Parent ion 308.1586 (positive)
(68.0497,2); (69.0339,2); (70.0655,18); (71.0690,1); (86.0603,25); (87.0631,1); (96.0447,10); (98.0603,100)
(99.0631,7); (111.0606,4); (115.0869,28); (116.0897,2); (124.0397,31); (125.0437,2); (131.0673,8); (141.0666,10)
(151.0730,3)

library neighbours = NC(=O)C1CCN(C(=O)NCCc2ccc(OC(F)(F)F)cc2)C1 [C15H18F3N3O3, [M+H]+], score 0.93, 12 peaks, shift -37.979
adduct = [M+H]+
neutral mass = 307.1508
candidate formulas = C15H24ClF2NO (-0.4 ppm), C13H20F3N3O2 (+1.8 ppm), C16H19F2N3O (+5.6 ppm); 22 CHNOPSFCl formulas within 10 ppm
formula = C13H20F3N3O2
fragments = 124.0397 C6H6NO2+, 115.0869 C5H11N2O+, 98.0603 C5H8NO+
name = N1-[4-(trifluoromethyl)cyclohexyl]pyrrolidine-1,3-dicarboxamide
smiles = NC(=O)C1CCN(C(=O)NC2CCC(C(F)(F)F)CC2)C1
instrument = Bruker timsTOF Pro 2
collision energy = 40 eV
ccs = 169.1
